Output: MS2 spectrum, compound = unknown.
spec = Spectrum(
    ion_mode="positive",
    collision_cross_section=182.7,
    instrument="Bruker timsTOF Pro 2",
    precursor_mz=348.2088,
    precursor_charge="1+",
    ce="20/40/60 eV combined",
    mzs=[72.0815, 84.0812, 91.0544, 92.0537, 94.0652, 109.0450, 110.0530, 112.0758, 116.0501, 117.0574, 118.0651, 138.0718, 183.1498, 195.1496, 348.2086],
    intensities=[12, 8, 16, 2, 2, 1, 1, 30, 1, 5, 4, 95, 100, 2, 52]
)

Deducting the [M+H]+ adduct from the precursor gives 348.2088 - 1.0073 = 347.2015 Da.
Taking C19H26FN3O2 from the 29 candidates at 10 ppm (+1.8 ppm error, RDBE 8).
Taking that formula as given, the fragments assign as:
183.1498 C10H19N2O+, loss of C9H8FNO
138.0718 C8H9FN+, loss of C11H18N2O2
118.0651 C8H8N+, loss of C11H19FN2O2
117.0574 C8H7N+, loss of C11H20FN2O2
112.0758 C6H10NO+, loss of C13H17FN2O
91.0544 C7H7+, loss of C12H20FN3O2
84.0812 C5H10N+, loss of C14H17FN2O2; tetrahydropyridinium (piperidine type)
72.0815 C4H10N+, loss of C15H17FN2O2
We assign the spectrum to 2-[(2-fluoro-3-methylphenyl)amino]-1-[4-(pyrrolidine-1-carbonyl)piperidin-1-yl]ethan-1-one, formula C19H26FN3O2, SMILES Cc1cccc(NCC(=O)N2CCC(C(=O)N3CCCC3)CC2)c1F.
